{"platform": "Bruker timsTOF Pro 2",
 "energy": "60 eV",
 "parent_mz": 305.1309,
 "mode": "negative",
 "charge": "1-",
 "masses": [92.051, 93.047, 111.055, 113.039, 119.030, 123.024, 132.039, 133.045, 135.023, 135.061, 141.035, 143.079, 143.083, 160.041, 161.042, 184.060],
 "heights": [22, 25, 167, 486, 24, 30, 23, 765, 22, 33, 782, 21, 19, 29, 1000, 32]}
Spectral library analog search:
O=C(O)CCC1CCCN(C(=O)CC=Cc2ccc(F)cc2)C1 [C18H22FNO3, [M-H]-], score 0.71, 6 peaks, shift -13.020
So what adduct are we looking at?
[M-H]-
Composition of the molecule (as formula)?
C16H19FN2O3
Notes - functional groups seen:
amide; methoxy; benzene ring; pyrrolidine; aryl fluoride
SMILES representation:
COC1CC(C(N)=O)N(C(=O)CC=Cc2ccc(F)cc2)C1
